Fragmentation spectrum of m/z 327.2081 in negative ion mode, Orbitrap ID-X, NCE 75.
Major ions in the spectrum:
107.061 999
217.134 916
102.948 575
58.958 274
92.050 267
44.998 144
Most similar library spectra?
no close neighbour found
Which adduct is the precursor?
[M-H]-
Neutral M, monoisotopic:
328.2151
Elemental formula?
C20H28N2O2
Deduce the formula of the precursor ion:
C20H27N2O2-
Structural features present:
amide, benzene ring
Deduced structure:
O=C(Nc1ccc(C(=O)N2CCCCCC2)cc1)C1CCCCC1
